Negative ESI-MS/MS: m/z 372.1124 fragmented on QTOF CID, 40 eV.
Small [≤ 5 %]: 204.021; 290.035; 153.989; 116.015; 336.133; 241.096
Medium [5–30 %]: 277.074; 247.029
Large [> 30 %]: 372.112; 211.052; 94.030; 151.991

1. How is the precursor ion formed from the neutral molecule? [M-H]-
2. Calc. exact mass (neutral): 373.1193
3. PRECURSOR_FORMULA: C19H19ClN3O3-
4. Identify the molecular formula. C19H20ClN3O3
5. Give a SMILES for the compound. N(C(=O)c1cc[nH]c(=O)c1)c1ccc(Cl)c(C(=O)NC2CCCCC2)c1
